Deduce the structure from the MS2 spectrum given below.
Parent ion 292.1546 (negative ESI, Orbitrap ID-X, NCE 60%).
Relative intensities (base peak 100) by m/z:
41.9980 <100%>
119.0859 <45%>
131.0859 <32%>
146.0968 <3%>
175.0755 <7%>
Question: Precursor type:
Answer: [M-H]-
Question: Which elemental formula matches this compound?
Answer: C16H23NO4
Question: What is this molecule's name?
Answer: Boc-Phe(3,5-Me)-OH
Question: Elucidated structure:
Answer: O=C(O)C(Cc1cc(C)cc(C)c1)NC(=O)OC(C)(C)C
